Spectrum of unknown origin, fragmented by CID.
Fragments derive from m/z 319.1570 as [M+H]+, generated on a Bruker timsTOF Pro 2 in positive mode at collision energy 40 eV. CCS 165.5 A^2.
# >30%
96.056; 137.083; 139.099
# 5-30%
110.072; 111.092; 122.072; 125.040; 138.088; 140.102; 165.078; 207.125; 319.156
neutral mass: 318.1492
precursor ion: C16H20FN4O2+
formula: C16H19FN4O2
smiles: Cc1nnc2n1CCN(C(=O)CCCOc1ccc(F)cc1)C2
